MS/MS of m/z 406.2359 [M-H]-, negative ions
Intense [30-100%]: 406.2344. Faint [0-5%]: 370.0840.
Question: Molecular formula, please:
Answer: C22H29N7O
Question: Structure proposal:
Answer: Cc1cc(N2CCOCC2)ccc1Nc1nc(NC2CCCCC2)c2[nH]cnc2n1
Question: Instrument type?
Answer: Orbitrap ID-X
Question: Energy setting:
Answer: NCE 20
